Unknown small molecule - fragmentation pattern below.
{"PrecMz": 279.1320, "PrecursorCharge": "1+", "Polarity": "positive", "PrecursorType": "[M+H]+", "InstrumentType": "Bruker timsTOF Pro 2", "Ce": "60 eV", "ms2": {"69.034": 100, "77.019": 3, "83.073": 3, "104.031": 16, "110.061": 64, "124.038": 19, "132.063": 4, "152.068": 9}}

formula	C12H17F3N2O2
smiles	Cc1nc(CN2CCCC(O)(C(F)(F)F)C2)c(C)o1
